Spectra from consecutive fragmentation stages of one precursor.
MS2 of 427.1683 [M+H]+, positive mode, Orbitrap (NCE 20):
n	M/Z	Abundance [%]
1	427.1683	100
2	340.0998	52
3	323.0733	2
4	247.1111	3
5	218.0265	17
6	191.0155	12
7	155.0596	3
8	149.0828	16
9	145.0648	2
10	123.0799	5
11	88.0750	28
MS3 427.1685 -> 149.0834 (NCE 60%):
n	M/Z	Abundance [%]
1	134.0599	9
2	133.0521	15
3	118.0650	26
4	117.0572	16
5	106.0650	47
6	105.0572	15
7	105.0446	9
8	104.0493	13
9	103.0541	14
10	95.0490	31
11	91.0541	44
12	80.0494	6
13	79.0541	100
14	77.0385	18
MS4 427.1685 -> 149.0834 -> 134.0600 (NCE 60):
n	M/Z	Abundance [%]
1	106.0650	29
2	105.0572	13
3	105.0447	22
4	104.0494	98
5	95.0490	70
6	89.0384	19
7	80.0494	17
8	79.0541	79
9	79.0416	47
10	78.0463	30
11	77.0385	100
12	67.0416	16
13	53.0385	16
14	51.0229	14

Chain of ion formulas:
C23H27N2O4S+ -(C14H16NO3S)-> C9H11NO+ -(CH3)-> C8H8NO+
FORMULA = C23H26N2O4S
SMILES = c1cc(OC)cc(C(CNS(=O)(=O)c2cccc3ccccc23)N2CCOCC2)c1
